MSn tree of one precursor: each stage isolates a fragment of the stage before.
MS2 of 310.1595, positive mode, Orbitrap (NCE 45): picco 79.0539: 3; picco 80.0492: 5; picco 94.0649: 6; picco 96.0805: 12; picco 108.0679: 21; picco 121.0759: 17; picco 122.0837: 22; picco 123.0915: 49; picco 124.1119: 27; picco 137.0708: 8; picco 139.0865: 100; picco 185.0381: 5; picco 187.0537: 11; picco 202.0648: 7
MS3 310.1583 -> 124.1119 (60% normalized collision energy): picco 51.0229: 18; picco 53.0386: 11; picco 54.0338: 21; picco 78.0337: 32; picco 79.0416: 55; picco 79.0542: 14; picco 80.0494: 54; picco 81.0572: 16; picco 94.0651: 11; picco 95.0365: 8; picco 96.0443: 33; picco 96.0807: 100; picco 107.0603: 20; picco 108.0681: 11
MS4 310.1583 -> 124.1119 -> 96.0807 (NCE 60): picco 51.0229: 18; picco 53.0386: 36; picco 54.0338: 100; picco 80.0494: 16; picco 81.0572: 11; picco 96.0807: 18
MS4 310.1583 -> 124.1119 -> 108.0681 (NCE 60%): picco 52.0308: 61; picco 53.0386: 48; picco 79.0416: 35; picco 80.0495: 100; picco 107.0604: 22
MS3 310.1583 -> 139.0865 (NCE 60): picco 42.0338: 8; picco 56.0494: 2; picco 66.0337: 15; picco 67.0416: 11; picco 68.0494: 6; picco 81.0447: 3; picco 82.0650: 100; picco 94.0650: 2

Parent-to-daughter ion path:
C15H24N3O2S+ -(C7H10N2O2S)-> C8H14N+ -(C2H4)-> C6H10N+
- Precursor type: [M+H]+
- Which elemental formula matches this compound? C15H23N3O2S
- In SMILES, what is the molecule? CN(C)c1ccc(S(=O)(=O)N2CCCC2C2CCC2)cn1
